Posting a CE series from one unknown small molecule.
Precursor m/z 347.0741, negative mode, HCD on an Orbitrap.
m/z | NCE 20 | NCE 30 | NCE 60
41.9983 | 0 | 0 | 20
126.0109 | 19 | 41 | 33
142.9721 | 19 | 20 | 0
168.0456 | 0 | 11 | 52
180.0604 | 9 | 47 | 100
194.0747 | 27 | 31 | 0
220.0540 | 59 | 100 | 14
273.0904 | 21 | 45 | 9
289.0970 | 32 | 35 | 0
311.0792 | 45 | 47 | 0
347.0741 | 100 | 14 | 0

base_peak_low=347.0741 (C16H16ClN4OS-); base_peak_high=180.0604 (C8H10N3S-)
Adduct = [M-H]-
Formula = C16H17ClN4OS
Name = N~1~-(4-CHLOROPHENYL)-2-{[6-(1-PYRROLIDINYL)-3-PYRIDAZINYL]SULFANYL}ACETAMIDE
Smiles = O=C(CSc1ccc(N2CCCC2)nn1)Nc1ccc(Cl)cc1
